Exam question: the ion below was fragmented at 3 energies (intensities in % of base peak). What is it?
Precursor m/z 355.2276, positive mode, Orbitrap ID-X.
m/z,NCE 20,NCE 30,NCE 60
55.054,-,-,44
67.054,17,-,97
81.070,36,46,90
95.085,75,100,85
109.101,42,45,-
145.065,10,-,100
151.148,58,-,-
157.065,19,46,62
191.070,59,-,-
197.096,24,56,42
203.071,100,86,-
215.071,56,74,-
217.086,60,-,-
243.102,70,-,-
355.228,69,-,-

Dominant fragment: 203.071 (C12H11O3+) at low energy, 145.065 (C10H9O+) at high energy.
Adduct: [M+H-2H2O]+
Fragments: 243.102 C15H15O3+, 217.086 C13H13O3+, 215.071 C13H11O3+, 203.071 C12H11O3+, 197.096 C14H13O+, 191.070 C11H11O3+, 157.065 C11H9O+, 151.148 C11H19+
Formula: C23H34O5
Smiles: CCCCCC(O)CCC1C(O)CC2Cc3c(cccc3OCC(=O)O)CC21
Name: Treprostinil
